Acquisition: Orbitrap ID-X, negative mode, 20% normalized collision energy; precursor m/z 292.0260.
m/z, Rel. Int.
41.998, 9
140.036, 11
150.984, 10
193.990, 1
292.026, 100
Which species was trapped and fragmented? [M-H]-. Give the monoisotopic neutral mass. 293.0333. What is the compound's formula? C11H10F3NO3S. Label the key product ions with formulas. 150.984 C5H2F3S-; 140.036 C6H6NO3-; 41.998 CNO-. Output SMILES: O=C(NCC1(C(=O)O)CC1)c1cscc1C(F)(F)F.
